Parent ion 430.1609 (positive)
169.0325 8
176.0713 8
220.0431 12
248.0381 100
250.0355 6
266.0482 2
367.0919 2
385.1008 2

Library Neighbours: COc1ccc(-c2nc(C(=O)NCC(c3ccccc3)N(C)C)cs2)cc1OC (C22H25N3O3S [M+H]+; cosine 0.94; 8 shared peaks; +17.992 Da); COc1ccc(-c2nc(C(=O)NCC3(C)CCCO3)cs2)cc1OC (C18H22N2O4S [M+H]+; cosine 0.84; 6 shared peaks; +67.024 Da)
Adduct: [M+H]+
Candidate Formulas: C16H24ClN7O5 (+2.0 ppm), C22H19N7O3 (-3.1 ppm), C22H24FN3O3S (+3.2 ppm); 172 CHNOPSFCl formulas within 10 ppm
Formula: C22H24FN3O3S
Fragments: 248.0381 C12H10NO3S+; 220.0431 C11H10NO2S+
Rdbe: 12
Name: 2-(3,4-dimethoxyphenyl)-N-[2-(dimethylamino)-2-(3-fluorophenyl)ethyl]-1,3-thiazole-4-carboxamide
Smiles: c1(F)cccc(C(CNC(=O)c2csc(-c3ccc(OC)c(OC)c3)n2)N(C)C)c1
Instrument: Bruker timsTOF Pro 2
Collision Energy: 40 eV
Ccs: 212.7
